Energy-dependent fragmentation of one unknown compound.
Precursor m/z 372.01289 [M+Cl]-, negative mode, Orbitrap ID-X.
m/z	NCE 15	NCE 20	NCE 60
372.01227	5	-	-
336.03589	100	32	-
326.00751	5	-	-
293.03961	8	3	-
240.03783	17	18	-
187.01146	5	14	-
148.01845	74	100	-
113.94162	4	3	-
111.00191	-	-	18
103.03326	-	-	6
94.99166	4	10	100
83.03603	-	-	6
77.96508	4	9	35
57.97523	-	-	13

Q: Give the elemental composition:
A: C8H15N7O2S3
Q: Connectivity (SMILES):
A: S(CCC(N)=NS(N)(=O)=O)Cc1csc(N=C(N)N)n1
Q: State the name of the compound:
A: famotidine
